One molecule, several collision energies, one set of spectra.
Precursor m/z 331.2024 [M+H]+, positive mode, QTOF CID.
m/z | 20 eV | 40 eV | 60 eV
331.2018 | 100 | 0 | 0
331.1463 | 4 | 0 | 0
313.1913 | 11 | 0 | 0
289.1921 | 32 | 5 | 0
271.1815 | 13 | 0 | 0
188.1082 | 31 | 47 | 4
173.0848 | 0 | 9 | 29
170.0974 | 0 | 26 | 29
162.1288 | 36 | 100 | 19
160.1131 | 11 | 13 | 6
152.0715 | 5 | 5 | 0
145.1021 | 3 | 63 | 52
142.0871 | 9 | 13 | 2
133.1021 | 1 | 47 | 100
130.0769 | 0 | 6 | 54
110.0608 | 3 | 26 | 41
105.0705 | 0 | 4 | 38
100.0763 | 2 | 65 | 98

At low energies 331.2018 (C19H27N2O3+) dominates the spectrum; 133.1021 (C10H13+) does so at high energies.
1. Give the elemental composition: C19H26N2O3
2. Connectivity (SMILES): CC(=O)N1CCCC(O)(C(=O)N2CCc3c(C)cc(C)cc3C2)C1
3. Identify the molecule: 1-[3-(5,7-dimethyl-1,2,3,4-tetrahydroisoquinoline-2-carbonyl)-3-hydroxypiperidin-1-yl]ethan-1-one
